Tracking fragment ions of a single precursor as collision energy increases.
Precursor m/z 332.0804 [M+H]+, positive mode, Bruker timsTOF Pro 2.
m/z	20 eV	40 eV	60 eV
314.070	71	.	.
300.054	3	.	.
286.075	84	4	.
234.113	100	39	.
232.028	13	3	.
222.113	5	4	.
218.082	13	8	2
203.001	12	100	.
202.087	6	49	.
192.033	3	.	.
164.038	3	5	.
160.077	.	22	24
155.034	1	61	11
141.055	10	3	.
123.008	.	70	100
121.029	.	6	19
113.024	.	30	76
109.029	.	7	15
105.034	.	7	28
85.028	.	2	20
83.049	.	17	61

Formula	C13H17NO7S
Smiles	COC(=O)c1cc(S(=O)(=O)N2CCCC(C(=O)O)C2)oc1C
Name	(3R)-1-{[4-(methoxycarbonyl)-5-methylfuran-2-yl]sulfonyl}piperidine-3-carboxylic acid
